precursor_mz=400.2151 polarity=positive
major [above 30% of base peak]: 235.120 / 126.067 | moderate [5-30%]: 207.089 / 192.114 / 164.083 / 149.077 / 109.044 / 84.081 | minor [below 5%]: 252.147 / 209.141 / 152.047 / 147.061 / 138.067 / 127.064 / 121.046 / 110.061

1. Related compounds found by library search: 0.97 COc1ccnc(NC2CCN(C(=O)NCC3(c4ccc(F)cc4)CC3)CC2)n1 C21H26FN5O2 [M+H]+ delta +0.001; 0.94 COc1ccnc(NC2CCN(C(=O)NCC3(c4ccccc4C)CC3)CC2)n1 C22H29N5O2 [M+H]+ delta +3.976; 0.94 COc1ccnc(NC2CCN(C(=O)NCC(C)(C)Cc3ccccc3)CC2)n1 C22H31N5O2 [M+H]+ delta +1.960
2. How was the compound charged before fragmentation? [M+H]+
3. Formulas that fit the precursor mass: C18H27F2N5O3 (-0.9 ppm), C12H28F2N9O2P (+1.7 ppm), C21H26FN5O2 (+1.9 ppm), C22H35Cl2NO (-4.4 ppm), C16H29N7O3S (+6.4 ppm); 60 CHNOPSFCl formulas within 10 ppm
4. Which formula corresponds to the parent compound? C21H26FN5O2
5. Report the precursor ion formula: C21H27FN5O2+
6. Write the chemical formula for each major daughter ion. 235.120 C11H15N4O2+; 207.089 C9H11N4O2+; 149.077 C10H10F+; 109.044 C7H6F+; 84.081 C5H10N+
7. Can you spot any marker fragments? 109.044 = fluorobenzyl; 84.081 = tetrahydropyridinium (piperidine type)
8. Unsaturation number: 11
9. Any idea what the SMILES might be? Fc1cccc(C2(CNC(=O)N3CCC(Nc4nccc(OC)n4)CC3)CC2)c1
10. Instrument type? Bruker timsTOF Pro 2
11. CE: 40 eV
12. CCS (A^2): 186.2
